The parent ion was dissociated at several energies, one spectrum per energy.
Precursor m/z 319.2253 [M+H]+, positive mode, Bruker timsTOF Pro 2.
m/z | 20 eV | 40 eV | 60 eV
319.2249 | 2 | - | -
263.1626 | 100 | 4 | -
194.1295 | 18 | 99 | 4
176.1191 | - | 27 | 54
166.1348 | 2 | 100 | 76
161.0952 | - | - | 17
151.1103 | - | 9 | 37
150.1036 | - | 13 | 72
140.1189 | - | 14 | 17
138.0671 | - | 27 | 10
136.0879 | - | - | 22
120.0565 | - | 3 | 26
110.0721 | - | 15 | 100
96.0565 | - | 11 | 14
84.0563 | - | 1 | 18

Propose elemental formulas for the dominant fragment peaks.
263.1626 C12H19N6O+, 194.1295 C10H16N3O+, 176.1191 C10H14N3+, 166.1348 C9H16N3+, 150.1036 C8H12N3+, 140.1189 C7H14N3+, 136.0879 C7H10N3+, 96.0565 C4H6N3+
Formula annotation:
C16H26N6O
What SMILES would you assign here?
C(=O)(Nc1cc(C(C)(C)C)nn1C(C)(C)C)C(C)n1cncn1
